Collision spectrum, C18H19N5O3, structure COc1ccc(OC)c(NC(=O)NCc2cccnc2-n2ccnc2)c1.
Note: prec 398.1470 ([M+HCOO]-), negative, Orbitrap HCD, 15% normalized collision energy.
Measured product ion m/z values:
intense, > 30 % | 199.0619,352.1411
moderate, 5–30 % | 44.9977,67.0297,152.0712
faint, ≤ 5 % | 284.1037
